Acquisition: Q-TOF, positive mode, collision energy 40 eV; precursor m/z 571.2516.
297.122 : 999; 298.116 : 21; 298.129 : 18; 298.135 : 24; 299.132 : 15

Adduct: [2M+Na]+
Formula: C15H18N2O3
Precursor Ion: C30H36N4NaO6+
